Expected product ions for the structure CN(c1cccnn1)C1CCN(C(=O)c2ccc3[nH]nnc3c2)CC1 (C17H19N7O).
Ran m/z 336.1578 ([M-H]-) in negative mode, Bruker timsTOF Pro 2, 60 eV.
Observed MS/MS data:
mz,intensity
227.0946,999
89.0265,458
186.0546,376
173.0460,346
117.0322,265
185.0470,258
131.0487,226
199.0882,162
Ion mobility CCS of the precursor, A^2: 192.9
